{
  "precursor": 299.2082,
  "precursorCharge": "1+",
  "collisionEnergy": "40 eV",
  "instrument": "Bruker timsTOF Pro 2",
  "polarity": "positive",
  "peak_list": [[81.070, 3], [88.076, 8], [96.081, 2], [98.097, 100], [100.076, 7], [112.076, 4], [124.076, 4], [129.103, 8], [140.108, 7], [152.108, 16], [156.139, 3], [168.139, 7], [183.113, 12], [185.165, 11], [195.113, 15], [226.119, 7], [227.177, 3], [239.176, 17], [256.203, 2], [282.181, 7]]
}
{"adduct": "[M+H]+", "neutral_mass": "298.2005", "precursor_ion": "C14H27N4O3+", "fragments": "239.176 C13H23N2O2+; 195.113 C10H15N2O2+; 185.165 C10H21N2O+; 183.113 C9H15N2O2+; 152.108 C9H14NO+; 129.103 C6H13N2O+; 98.097 C6H12N+; 88.076 C4H10NO+", "diagnostic_ions": "100.076 = methylene-morpholinium", "formula": "C14H26N4O3", "rdbe": "4", "groups": "amide, tertiary amine, urea, morpholine, pyrrolidine", "smiles": "C1(N2CCOCC2)CN(C(=O)CCNC(N)=O)CC1CC"}
